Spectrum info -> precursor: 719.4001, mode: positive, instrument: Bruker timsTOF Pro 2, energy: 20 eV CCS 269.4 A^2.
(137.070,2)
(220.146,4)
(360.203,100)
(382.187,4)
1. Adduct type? [2M+H]+
2. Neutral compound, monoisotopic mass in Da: 359.1957
3. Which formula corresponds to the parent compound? C18H25N5O3
4. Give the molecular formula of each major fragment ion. 360.203 C18H26N5O3+, 220.146 C12H18N3O+
5. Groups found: amide, piperidine, pyrazole
6. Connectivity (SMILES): n1c(CC)c(C(=O)N2CCCCC2c2nnc(C3CCCO3)o2)cn1C
